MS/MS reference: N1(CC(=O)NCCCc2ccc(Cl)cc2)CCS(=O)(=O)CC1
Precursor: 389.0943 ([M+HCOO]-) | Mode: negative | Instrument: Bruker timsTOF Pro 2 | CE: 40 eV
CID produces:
INTENSE: 251.095 [C13H16ClN2O-]; 225.080 [C11H14ClN2O-]
MODERATE: 279.126 [C15H20ClN2O-]
FAINT: 237.080 [C12H14ClN2O-]; 194.039 [C10H9ClNO-]; 78.985 [CH3O2S-]
Collision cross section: 202.8
